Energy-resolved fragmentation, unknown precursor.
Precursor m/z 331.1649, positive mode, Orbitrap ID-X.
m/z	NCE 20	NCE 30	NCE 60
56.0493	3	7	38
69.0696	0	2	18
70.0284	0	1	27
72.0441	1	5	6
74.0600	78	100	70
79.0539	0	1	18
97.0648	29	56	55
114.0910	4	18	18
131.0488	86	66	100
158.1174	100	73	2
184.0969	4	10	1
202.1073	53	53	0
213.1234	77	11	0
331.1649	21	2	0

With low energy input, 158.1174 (C8H16NO2+) is the prominent product ion; with high energy input, 131.0488 (C9H7O+) is.
Precursor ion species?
[M+H]+
Neutral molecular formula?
C18H22N2O4
Report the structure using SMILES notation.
C1CCOCC12CN(C(=O)NCc1coc3ccccc13)CCO2
